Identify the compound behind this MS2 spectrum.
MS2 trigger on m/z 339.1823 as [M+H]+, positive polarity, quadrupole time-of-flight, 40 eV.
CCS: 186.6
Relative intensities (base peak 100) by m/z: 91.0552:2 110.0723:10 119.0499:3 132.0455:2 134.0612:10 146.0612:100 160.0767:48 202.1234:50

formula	C19H22N4O2
smiles	Cc1nnccc1NC(=O)C(CC(C)C)N1Cc2ccccc2C1=O
